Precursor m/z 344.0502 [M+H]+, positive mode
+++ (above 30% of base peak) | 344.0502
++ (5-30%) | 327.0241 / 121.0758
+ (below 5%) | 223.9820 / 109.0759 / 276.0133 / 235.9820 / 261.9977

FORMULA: C15H14BrN5
PRECURSOR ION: C15H15BrN5+
NEUTRAL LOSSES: H3N (ammonia) to 327.0241
RDBE: 11
SMILES: Brc1ccc2ncnc(N3CC(Cn4ccnc4)C3)c2c1
INSTRUMENT: Orbitrap ID-X
COLLISION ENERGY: NCE 20%
